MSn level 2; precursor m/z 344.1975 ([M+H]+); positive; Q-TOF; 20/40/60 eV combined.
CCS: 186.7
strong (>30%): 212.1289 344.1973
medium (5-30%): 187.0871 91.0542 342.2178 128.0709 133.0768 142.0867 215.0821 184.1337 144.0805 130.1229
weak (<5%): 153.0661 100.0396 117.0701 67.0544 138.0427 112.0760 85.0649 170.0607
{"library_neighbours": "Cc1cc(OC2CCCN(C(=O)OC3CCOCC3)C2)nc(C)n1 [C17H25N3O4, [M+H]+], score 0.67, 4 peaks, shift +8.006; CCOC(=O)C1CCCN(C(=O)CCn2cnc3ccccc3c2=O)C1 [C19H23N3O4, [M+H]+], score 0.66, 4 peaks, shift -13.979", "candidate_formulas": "C19H25N3O3 (+1.8 ppm), C17H22FN7 (-5.4 ppm), C12H22FN9O2 (+6.3 ppm), C15H21N9O (+9.7 ppm), C24H25NO (-9.9 ppm); 40 CHNOPSFCl formulas within 10 ppm", "formula": "C19H25N3O3", "smiles": "CCN(CC1CCOC1)C(=O)CCc1nc(-c2ccc(C)cc2)no1"}
